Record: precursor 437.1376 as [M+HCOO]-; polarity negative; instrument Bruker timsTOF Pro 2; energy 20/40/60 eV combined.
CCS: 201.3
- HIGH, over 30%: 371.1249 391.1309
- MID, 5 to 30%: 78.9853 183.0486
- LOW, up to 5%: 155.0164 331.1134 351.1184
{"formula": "C17H23F3N2O3S", "smiles": "CCc1ccc(C(=O)NC2CCCN(CC(F)(F)F)C2)cc1S(C)(=O)=O", "name": "4-ethyl-3-methanesulfonyl-N-[1-(2,2,2-trifluoroethyl)piperidin-3-yl]benzamide"}
